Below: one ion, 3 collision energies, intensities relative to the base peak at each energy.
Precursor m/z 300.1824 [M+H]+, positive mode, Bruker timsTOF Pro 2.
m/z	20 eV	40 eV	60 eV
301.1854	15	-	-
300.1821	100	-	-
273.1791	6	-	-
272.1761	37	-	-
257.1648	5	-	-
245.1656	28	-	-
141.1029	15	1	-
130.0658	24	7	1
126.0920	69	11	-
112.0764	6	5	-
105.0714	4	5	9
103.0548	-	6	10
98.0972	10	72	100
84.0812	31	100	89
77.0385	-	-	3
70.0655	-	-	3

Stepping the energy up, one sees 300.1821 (C16H22N5O+) lose its lead to 98.0972 (C6H12N+).
FORMULA: C16H21N5O
SMILES: c1ccc(Cc2nnn(CC(=O)N3CCCCC3)n2)c(C)c1
